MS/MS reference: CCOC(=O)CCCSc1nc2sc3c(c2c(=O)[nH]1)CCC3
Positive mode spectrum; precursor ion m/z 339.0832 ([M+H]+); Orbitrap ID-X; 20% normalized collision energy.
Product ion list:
mass         Abundance
-------------------------
69.0332      3
87.0438      55
115.0751     100
293.0416     15
339.0829     30
